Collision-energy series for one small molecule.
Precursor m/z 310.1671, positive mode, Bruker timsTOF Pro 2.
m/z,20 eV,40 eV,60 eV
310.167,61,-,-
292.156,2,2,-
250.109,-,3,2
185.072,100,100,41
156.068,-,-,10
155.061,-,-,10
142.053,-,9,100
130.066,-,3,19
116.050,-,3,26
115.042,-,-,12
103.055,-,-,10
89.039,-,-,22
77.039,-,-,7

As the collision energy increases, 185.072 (C11H9N2O+) gives way to 142.053 (C9H6N2+) as the dominant ion.
ADDUCT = [M+H]+
FRAGMENTS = 185.072 C11H9N2O+, 142.053 C9H6N2+
FORMULA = C17H19N5O
NAME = 5-methyl-1-phenyl-N-(1-propyl-1H-pyrazol-4-yl)-1H-pyrazole-3-carboxamide
SMILES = CCCn1cc(NC(=O)c2cc(C)n(-c3ccccc3)n2)cn1
